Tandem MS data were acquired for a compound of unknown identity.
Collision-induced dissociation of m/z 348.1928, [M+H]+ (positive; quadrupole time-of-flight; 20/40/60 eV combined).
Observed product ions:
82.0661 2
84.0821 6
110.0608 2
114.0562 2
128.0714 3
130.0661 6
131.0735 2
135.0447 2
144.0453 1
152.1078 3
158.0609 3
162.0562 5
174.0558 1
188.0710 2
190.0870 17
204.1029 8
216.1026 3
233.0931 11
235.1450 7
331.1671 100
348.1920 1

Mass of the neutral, [M+H]+ basis: 348.1928 - 1.0073 = 347.1855 Da
Accurate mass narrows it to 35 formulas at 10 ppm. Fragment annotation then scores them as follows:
C11H25N9O2S +1.0 ppm, 81%
C9H27FN7O4P +2.6 ppm, 86%
C18H25N3O4 +2.9 ppm, 97%
C9H24F3N9S +8.0 ppm, 83%
On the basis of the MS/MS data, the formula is C18H25N3O4 (+2.9 ppm; 8 rings and double bonds).
Fragment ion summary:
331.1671 C18H23N2O4+, loss of ammonia (H3N)
235.1450 C13H19N2O2+, loss of C5H7NO2
233.0931 C12H13N2O3+, loss of C6H13NO
204.1029 C12H14NO2+, loss of C6H12N2O2
190.0870 C11H12NO2+, loss of C7H14N2O2
162.0562 C9H8NO2+, loss of C9H18N2O2
130.0661 C9H8N+, loss of C9H18N2O4
128.0714 C6H10NO2+, loss of C12H16N2O2
84.0821 C5H10N+, loss of C13H16N2O4; tetrahydropyridinium (piperidine type)
Candidate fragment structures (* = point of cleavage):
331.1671 *C(=O)CC(C)C(=O)N1CCC(Nc2cccc(C(=O)OC)c2)CC1
235.1450 *N1CCC(Nc2cccc(C(=O)OC)c2)CC1
162.0562 *C(*)Nc1cccc(C(=O)OC)c1
84.0821 *C1CCN(*)CC1
Conclusion: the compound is COC(=O)c1cccc(NC2CCN(C(=O)C(C)CC(N)=O)CC2)c1, formula C18H25N3O4.
